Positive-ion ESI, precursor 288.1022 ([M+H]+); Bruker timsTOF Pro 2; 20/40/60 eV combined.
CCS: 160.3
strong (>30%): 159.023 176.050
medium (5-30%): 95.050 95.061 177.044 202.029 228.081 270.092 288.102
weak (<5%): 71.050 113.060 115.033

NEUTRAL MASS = 287.0940
PRECURSOR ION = C11H18N3O4S+
FRAGMENTS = 228.081 C9H14N3O2S+; 176.050 C5H10N3O2S+; 159.023 C5H7N2O2S+
NEUTRAL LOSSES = C2H4O2 (acetic acid) to 228.081
FORMULA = C11H17N3O4S
RDBE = 5
GROUPS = carboxylic acid; sulfonamide; imidazole
SMILES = Cc1nc(S(=O)(=O)NC2(CC(=O)O)CCC2)cn1C
